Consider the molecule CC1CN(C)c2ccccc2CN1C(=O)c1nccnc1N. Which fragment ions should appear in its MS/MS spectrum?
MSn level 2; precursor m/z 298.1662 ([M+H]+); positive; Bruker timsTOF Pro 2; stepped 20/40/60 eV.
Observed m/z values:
MZ=134.097|INT=100(C9H12N+) MZ=179.093|INT=38(C8H11N4O+) MZ=148.113|INT=32(C10H14N+) MZ=121.052|INT=25(C5H5N4+) MZ=160.113|INT=24(C11H14N+) MZ=118.066|INT=20(C8H8N+) MZ=298.167|INT=18(C16H20N5O+) MZ=145.089|INT=16(C10H11N+)
